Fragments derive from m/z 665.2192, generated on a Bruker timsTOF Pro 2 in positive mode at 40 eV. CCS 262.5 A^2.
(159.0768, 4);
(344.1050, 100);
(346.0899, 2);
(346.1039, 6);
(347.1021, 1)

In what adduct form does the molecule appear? [2M+Na]+
Candidate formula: C15H19N3O3S
Suggested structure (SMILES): CCOc1ccc(S(=O)(=O)Cc2nnc(C3CC3)n2C)cc1
Identify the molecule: 3-cyclopropyl-5-[(4-ethoxybenzenesulfonyl)methyl]-4-methyl-4H-1,2,4-triazole
